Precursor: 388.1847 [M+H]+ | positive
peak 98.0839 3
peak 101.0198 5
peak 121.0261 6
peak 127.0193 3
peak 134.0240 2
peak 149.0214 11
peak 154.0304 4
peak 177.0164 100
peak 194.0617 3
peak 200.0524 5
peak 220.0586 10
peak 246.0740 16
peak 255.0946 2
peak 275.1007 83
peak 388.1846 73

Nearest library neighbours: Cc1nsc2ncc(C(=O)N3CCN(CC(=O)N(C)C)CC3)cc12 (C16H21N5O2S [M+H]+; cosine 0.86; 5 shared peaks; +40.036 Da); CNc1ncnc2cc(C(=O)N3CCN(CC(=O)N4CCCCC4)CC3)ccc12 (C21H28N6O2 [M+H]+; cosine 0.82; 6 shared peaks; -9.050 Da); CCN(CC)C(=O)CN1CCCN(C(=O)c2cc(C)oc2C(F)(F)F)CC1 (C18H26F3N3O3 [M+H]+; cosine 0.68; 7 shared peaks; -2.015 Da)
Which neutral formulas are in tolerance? C18H24F3N3O3 (+1.2 ppm), C12H26FN5O8 (+2.3 ppm), C15H26ClN7O3 (-2.9 ppm); 81 CHNOPSFCl formulas within 10 ppm
Provide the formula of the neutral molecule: C18H24F3N3O3
Precursor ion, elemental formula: C18H25F3N3O3+
Fragment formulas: 275.1007 C12H14F3N2O2+; 246.0740 C11H11F3NO2+; 220.0586 C9H9F3NO2+; 177.0164 C7H4F3O2+; 149.0214 C6H4F3O+
Which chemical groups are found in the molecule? amide, tertiary amine, piperidine, piperazine, furan, trifluoromethyl
Which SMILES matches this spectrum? Cc1cc(C(=O)N2CCN(CC(=O)N3CCCCC3)CC2)c(C(F)(F)F)o1
Instrument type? Bruker timsTOF Pro 2
Energy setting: stepped 20/40/60 eV
Collision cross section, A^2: 195.0
